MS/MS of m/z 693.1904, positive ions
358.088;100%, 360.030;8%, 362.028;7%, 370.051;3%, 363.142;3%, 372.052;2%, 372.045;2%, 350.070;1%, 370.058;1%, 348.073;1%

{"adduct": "[2M+Na]+", "formula": "C15H12F3N5O", "fragments": "358.088 C15H12F3N5NaO+", "instrument": "Bruker timsTOF Pro 2", "collision_energy": "20/40/60 eV combined", "ccs": "246.3"}
